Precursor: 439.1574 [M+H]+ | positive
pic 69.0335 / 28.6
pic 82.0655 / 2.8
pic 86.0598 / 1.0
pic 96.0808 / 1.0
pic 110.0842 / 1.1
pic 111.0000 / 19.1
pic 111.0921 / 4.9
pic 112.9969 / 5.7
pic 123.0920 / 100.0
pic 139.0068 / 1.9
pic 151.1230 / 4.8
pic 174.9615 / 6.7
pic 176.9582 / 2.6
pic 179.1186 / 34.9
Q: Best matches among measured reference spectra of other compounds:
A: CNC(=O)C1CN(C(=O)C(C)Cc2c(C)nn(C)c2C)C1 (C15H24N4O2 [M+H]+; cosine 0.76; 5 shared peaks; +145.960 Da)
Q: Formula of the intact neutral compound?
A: C20H27ClN4O3S
Q: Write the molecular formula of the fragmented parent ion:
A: C20H28ClN4O3S+
Q: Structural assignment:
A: Cc1nn(CC(C)C(=O)N2CCN(S(=O)(=O)c3ccc(Cl)cc3)CC2)c(C)c1C
Q: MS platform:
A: Bruker timsTOF Pro 2
Q: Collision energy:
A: 60 eV
Q: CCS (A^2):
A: 196.9
